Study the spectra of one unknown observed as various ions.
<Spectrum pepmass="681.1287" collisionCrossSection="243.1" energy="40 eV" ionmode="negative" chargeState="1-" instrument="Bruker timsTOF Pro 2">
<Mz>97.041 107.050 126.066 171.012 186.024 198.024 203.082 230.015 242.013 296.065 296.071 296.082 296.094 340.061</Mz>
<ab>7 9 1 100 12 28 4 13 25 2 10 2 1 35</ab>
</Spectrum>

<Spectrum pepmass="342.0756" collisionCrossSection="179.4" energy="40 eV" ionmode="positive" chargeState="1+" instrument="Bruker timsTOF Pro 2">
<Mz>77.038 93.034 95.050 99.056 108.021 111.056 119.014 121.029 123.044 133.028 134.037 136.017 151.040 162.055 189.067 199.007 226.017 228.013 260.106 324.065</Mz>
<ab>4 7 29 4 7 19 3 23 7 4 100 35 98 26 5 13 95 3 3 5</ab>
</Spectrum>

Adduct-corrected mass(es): 341.0680 from 681.1287 as [2M-H]-; 341.0683 from 342.0756 as [M+H]+.
formula	C13H15N3O6S
fragments	from the [M+H]+ precursor, 226.017 C9H8NO4S+; 151.040 C8H7O3+; 134.037 C3H8N3OS+; 121.029 C7H5O2+; 95.050 C6H7O+
name	2-methoxy-4-{[2-(3-methyl-1,2,4-oxadiazol-5-yl)ethyl]sulfamoyl}benzoic acid
smiles	COc1cc(S(=O)(=O)NCCc2nc(C)no2)ccc1C(=O)O
